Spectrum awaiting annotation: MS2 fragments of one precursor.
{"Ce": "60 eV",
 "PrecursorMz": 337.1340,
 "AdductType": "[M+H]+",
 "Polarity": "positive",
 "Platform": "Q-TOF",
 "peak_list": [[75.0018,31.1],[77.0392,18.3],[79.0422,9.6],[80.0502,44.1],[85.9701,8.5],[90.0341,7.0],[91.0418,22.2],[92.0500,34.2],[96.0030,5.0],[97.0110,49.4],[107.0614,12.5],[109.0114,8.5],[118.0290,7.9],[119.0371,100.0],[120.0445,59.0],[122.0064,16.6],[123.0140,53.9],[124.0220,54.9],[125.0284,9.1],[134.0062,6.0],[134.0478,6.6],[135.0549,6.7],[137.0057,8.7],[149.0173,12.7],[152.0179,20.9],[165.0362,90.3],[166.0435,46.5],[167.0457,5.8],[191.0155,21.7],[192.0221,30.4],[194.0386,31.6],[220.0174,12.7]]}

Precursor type [M+H]+; M(neutral) = 337.1340 - 1.0073 = 336.1267 Da.
Mass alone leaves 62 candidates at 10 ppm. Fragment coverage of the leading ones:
C15H20N4O3S +3.3 ppm, 100%
C13H17FN8S -4.1 ppm, 91%
C17H18F2N2O3 -5.4 ppm, 93%
Fragment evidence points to C15H20N4O3S; deviation +3.3 ppm, 8 rings plus double bonds.
Fragment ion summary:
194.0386 C8H8N3OS+, loss of C7H13NO2
192.0221 C8H6N3OS+, loss of C7H15NO2
166.0435 C7H8N3S+, loss of C8H13NO3
92.0500 C6H6N+, loss of C9H15N3O3S
80.0502 C5H6N+, loss of C10H15N3O3S
Portions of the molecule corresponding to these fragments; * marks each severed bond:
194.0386 *Nc1nnc(C=Cc2ccco2)s1
192.0221 *Nc1nnc(C=Cc2ccco2)s1
Confirmed: CC(C)(C)C(CO)NC(=O)Nc1nnc(C=Cc2ccco2)s1 (C15H20N4O3S).
